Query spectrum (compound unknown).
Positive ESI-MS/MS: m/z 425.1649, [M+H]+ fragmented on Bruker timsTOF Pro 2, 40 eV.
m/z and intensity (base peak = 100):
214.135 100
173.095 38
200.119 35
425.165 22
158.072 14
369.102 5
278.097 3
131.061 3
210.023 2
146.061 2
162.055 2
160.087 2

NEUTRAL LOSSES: C4H8 (butene) to 369.102
FORMULA: C22H24N4O3S
SMILES: CC(C)(C)c1cc(NS(=O)(=O)c2ccc3c(c2)CCC(=O)N3)n(-c2ccccc2)n1
